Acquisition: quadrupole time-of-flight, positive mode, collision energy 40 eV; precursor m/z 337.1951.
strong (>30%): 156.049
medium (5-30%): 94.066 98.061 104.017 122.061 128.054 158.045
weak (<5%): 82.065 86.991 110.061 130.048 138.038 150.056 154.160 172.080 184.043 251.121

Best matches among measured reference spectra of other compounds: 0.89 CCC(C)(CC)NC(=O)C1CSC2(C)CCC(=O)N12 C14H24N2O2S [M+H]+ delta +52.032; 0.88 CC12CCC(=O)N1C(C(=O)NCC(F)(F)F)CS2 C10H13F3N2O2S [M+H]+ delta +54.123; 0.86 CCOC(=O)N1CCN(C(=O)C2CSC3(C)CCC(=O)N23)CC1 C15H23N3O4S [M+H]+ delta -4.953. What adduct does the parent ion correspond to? [M+H]+. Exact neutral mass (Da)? 336.1871. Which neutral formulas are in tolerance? C18H25F5 (+0.5 ppm), C18H28N2O2S (+2.0 ppm), C10H24F4N6O2 (-5.5 ppm), C15H32N2O2S2 (-8.0 ppm); 33 CHNOPSFCl formulas within 10 ppm. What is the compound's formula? C18H28N2O2S. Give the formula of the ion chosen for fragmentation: C18H29N2O2S+. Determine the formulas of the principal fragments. 184.043 C8H10NO2S+; 172.080 C8H14NOS+; 156.049 C7H10NOS+; 128.054 C6H10NS+; 122.061 C7H8NO+; 104.017 C3H6NOS+; 98.061 C5H8NO+; 94.066 C6H8N+. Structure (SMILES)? CC12CCC(=O)N1C(C(=O)N(C1CCCC1)C1CCCC1)CS2.
